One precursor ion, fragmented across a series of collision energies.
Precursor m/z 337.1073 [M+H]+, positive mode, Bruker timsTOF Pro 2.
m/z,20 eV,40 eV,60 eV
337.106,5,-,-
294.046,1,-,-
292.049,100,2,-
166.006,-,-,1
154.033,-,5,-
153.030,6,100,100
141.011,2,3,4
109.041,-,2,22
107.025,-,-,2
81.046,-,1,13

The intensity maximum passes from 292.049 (C13H11ClN3O3+) at low energy to 153.030 (C6H5N2O3+) at high energy.
Q: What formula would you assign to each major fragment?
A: 292.049 C13H11ClN3O3+, 153.030 C6H5N2O3+, 81.046 C4H5N2+
Q: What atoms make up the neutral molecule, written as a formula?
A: C15H17ClN4O3
Q: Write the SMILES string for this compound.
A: CN(C)Cc1ccc(NC(=O)c2cc(C(=O)O)nn2C)cc1Cl
